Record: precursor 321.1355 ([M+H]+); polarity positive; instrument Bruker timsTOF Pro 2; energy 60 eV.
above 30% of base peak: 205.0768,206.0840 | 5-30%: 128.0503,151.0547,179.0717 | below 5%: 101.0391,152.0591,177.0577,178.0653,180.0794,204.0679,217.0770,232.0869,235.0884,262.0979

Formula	C18H16N4O2
Smiles	c12ccccc1nc(-c1cccnc1)cc2C(=O)NCC(=O)NC
